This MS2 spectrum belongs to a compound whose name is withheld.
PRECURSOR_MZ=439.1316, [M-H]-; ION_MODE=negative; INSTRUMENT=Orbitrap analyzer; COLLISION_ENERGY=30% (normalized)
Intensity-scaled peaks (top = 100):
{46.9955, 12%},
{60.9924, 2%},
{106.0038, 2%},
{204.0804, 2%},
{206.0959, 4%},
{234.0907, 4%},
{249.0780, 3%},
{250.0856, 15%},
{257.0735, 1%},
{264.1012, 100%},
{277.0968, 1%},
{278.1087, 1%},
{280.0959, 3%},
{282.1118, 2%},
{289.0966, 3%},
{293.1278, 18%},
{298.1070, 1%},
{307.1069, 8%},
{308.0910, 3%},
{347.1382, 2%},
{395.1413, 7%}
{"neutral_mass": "440.1406", "precursor_ion": "C23H23N2O5S-", "fragments": "307.1069 C18H15N2O3-, 293.1278 C18H17N2O2-, 264.1012 C17H14NO2-, 250.0856 C16H12NO2-, 46.9955 CH3S-", "formula": "C23H24N2O5S", "rdbe": "13", "class": "Phenylquinolines", "groups": "carboxylic acid; amide; methoxy; thioether; benzene ring; pyridine", "smiles": "COc1ccc(-c2cc(C(=O)NC(CCSC)C(=O)O)c3ccccc3n2)cc1OC"}
